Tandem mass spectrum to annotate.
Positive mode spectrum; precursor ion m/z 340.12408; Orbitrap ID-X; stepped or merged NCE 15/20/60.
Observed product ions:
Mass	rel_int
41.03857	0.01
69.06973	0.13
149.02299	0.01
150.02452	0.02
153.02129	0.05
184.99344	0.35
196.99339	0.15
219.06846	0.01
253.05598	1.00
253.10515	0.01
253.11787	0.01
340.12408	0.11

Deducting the [M+H]+ adduct from the precursor gives 340.12408 - 1.0073 = 339.1168 Da.
Accurate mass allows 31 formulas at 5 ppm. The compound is C16H22ClN3OS (-1.2 ppm, 7 rings plus double bonds).
Taking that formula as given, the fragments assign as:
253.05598 C12H14ClN2S+, loss of C4H9NO
196.99339 C8H6ClN2S+, loss of C8H17NO
184.99344 C7H6ClN2S+, loss of C9H17NO
153.02129 C7H6ClN2+, loss of C9H17NOS
69.06973 C5H9+, loss of C11H14ClN3OS
The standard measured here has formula C16H22ClN3OS and structure CC(C)C(=O)NC(=S)Nc1cccc(Cl)c1N1CCCCC1.
